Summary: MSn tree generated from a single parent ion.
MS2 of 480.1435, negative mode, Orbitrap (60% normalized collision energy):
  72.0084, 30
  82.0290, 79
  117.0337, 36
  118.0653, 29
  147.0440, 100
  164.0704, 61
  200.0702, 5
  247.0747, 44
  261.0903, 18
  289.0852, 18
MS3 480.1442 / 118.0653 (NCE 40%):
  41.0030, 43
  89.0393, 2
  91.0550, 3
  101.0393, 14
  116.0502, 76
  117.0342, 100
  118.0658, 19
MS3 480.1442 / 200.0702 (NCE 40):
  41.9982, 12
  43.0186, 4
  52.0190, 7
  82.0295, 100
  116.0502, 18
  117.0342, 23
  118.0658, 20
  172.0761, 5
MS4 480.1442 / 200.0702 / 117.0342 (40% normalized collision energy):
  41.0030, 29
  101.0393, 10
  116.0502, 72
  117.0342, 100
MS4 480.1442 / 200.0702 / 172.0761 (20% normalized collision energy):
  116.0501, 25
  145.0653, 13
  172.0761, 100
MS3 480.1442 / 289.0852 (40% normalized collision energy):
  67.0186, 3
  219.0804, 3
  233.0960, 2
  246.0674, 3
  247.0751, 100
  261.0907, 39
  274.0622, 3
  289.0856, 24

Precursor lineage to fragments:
C29H22NO6-, minus C21H14O6 gives C8H8N-
C29H22NO6-, minus C10H9NO3 gives C19H13O3-
Precursor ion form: [M-H]-
What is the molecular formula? C29H23NO6
Chemical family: Organic acids and derivatives > Carboxylic acids and derivatives
Proposed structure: Cc1c(CC(=O)NC(Cc2ccccc2)C(=O)O)c(=O)oc2cc3occ(-c4ccccc4)c3cc12
What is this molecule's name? EiM07-29223
